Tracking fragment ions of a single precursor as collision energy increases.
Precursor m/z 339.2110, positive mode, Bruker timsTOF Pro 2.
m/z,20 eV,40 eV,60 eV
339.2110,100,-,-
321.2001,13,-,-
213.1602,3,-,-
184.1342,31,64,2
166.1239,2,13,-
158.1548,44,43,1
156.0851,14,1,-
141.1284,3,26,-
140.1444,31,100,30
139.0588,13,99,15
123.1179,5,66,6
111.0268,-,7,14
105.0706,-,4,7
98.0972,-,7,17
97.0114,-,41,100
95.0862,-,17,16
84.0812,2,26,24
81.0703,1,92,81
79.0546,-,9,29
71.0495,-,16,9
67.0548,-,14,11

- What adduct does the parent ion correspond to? [M+H]+
- Formula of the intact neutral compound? C18H30N2O2S
- Output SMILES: CC(C)CC1(CO)CCCN1C(=O)NCC(C)(C)c1cccs1
- Title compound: 2-(hydroxymethyl)-N-[2-methyl-2-(thiophen-2-yl)propyl]-2-(2-methylpropyl)pyrrolidine-1-carboxamide
